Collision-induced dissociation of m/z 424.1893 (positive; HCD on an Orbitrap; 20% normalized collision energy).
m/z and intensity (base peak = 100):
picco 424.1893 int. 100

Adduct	[M+H]+
Neutral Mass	423.1826
Formula	C23H26ClN5O
Precursor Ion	C23H27ClN5O+
